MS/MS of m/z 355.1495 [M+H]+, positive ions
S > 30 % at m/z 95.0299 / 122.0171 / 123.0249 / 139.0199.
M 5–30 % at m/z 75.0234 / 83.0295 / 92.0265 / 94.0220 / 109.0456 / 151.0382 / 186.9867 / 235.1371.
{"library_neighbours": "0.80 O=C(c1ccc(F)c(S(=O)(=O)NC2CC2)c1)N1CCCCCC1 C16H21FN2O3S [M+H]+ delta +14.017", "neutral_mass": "354.1413", "formula": "C17H23FN2O3S", "fragments": "186.9867 C7H4FO3S+, 123.0249 C7H4FO+, 122.0171 C7H3FO+, 109.0456 C7H6F+, 95.0299 C6H4F+", "diagnostic_ions": "109.0456 = fluorobenzyl", "smiles": "O=C(c1ccc(F)c(S(=O)(=O)N2CCC2)c1)N1CCCCCCC1", "instrument": "Bruker timsTOF Pro 2", "collision_energy": "60 eV", "ccs": "184.0"}
